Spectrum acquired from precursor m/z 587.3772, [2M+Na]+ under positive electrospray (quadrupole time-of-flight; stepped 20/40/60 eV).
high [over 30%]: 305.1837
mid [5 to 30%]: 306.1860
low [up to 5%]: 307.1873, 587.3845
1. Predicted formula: C15H26N2O3
2. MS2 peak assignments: 305.1837 C15H26N2NaO3+
